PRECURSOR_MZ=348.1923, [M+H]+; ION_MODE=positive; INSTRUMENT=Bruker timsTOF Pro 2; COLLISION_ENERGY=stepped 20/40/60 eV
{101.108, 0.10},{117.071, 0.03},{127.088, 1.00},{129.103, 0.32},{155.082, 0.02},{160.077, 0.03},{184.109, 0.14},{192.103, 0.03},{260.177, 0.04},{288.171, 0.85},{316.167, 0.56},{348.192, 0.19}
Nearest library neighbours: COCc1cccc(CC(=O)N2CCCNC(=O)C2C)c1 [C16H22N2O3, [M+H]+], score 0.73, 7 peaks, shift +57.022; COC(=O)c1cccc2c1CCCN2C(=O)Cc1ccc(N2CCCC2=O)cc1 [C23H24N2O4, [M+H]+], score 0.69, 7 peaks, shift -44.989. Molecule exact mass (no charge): 347.1845. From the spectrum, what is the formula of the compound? C18H25N3O4. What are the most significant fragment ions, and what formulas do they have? 316.167 C17H22N3O3+, 288.171 C16H22N3O2+, 127.088 C6H11N2O+. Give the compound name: methyl 3-[(3,4-dimethyl-5-oxopiperazine-1-carbonyl)amino]-2-methyl-2-phenylpropanoate. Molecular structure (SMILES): COC(=O)C(C)(CNC(=O)N1CC(=O)N(C)C(C)C1)c1ccccc1.
